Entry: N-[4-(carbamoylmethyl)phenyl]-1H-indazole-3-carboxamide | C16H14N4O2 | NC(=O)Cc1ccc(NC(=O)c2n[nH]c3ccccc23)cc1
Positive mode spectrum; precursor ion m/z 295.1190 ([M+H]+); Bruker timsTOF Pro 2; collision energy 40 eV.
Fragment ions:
{89.0395, 36} C7H5+, {90.0343, 62} C6H4N+, {106.0660, 42} C7H8N+, {117.0450, 85} C7H5N2+, {145.0404, 999} C8H5N2O+
Collision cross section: 163.7
